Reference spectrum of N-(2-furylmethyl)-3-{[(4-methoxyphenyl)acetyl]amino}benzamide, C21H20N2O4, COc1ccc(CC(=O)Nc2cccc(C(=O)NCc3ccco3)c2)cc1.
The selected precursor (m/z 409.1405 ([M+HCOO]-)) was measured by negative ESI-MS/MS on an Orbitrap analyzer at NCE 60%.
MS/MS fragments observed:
Product m/z, Abundance %, ion
41.9980, 34, CNO-
44.9977, 52, 
67.0183, 5, C4H3O-
92.0499, 29, C6H6N-
106.0417, 100, C7H6O-
108.0210, 5, C6H4O2-
118.0292, 8, C7H4NO-
132.0209, 10, C8H4O2-
135.0557, 12, C7H7N2O-
147.0442, 3, C9H7O2-
161.0348, 27, C8H5N2O2-
215.0815, 6, C12H11N2O2-
241.0608, 54, C13H9N2O3-
